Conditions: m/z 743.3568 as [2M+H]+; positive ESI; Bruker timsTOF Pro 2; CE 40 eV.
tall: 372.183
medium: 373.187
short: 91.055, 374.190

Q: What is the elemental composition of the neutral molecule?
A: C22H21N5O
Q: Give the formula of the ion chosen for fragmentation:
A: C44H43N10O2+
Q: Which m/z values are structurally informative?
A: 91.055 = benzyl/tropylium
Q: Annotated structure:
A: Cc1cccc(N(Cc2ccccc2)C(=O)c2nc3nc(C)cc(C)n3n2)c1
